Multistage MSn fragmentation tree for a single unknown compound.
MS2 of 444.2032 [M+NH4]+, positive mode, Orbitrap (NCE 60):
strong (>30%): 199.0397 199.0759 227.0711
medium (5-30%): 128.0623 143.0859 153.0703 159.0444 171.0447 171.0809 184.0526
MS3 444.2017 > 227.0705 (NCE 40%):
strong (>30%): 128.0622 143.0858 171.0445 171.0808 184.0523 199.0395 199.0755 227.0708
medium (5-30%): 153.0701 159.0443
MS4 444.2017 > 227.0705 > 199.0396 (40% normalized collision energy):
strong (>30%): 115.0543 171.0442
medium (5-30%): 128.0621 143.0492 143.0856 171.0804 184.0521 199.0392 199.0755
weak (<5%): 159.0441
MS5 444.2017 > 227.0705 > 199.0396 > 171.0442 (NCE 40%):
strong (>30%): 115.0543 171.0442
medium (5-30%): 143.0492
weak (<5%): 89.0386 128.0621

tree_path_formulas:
C24H30NO7+ -(C10H19NO4)-> C14H11O3+ -(C2H4)-> C12H7O3+ -(CO)-> C11H7O2+
Top-ranked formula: C24H26O7. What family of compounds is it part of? Phenylpropanoids and polyketides > Coumarins and derivatives > Furanocoumarins. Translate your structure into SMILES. CC=C(C)C(=O)OC1c2c(ccc3ccc(=O)oc23)OC1C(C)(C)OC(=O)C=C(C)C. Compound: 3'-Angeloyloxy-4'-senecioyloxy-2',3'-dihydrooroselol.
